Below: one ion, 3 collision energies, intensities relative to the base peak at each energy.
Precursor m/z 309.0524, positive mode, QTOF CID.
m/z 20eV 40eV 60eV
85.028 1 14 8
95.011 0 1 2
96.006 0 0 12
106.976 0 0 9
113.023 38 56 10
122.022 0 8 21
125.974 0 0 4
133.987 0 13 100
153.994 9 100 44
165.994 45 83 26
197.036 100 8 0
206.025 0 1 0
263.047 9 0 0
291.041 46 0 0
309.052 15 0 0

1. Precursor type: [M+H]+
2. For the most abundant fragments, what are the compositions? 291.041 C11H10F3N2O2S+, 133.987 C4H2F2NS+, 113.023 C5H5O3+, 85.028 C4H5O2+
3. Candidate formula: C11H11F3N2O3S
4. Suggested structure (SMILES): CN(Cc1nc(C(F)(F)F)cs1)C(=O)C1CC1C(=O)O
5. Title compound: 2-[methyl({[4-(trifluoromethyl)-1,3-thiazol-2-yl]methyl})carbamoyl]cyclopropane-1-carboxylic acid
